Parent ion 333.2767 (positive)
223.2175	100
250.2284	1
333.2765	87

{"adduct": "[M+H]+", "neutral_mass": "332.2688", "candidate_formulas": "C18H32N6 (+1.7 ppm), C17H36N2O4 (+5.8 ppm), C19H37FO3 (-9.8 ppm); 9 CHNOPSFCl formulas within 10 ppm", "formula": "C18H32N6", "precursor_ion": "C18H33N6+", "groups": "tertiary amine, piperazine", "smiles": "CC(C)C1CCC(N2CCN(Cc3nnnn3C3CC3)CC2)CC1", "instrument": "Bruker timsTOF Pro 2", "collision_energy": "20 eV", "ccs": "184.4"}
